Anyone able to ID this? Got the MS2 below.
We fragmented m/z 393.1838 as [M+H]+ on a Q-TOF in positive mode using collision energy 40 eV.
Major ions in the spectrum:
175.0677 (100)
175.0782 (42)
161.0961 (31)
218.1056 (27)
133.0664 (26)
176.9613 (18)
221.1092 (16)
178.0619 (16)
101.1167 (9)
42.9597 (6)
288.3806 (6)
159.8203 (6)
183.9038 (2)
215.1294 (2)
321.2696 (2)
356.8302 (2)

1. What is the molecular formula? C21H21FN6O
2. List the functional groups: amide, aniline nitrogen, nitrile, benzene ring, pyrazole, pyrimidine, aryl fluoride
3. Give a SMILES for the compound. C(=O)(CCc1c(C)nc2c(C#N)cnn2c1C)N1CCN(C)c2cc(F)ccc21
